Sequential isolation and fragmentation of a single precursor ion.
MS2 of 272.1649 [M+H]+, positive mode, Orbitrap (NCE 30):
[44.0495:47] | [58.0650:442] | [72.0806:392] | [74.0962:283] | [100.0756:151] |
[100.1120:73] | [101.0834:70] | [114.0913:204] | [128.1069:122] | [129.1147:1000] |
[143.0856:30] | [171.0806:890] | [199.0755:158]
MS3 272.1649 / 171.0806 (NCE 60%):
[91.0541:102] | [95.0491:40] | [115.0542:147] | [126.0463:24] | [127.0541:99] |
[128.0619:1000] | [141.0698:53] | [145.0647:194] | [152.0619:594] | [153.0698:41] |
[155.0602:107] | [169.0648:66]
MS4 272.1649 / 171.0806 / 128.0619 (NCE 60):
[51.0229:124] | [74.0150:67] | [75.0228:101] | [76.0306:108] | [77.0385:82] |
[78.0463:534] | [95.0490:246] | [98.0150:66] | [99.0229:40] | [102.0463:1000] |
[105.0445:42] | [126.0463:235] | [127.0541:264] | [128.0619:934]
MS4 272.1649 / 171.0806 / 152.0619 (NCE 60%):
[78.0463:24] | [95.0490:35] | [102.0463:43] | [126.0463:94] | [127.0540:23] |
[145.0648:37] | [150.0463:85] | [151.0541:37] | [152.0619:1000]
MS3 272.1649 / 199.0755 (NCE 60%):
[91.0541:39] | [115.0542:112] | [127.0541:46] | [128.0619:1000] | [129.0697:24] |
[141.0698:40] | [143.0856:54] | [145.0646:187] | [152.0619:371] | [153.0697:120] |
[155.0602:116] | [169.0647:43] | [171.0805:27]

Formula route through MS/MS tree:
C17H22NO2+, minus C5H11NO gives C12H11O+, minus C2H3O gives C10H8+
C17H22NO2+, minus C5H11NO gives C12H11O+, minus H3O gives C12H8+
C17H22NO2+, minus C4H11N gives C13H11O2+
From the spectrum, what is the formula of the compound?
C17H21NO2
Chemical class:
Benzenoids / Naphthalenes
Candidate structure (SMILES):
CCN(CC)C(=O)C(C)Oc1cccc2ccccc12
State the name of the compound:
Napropamide
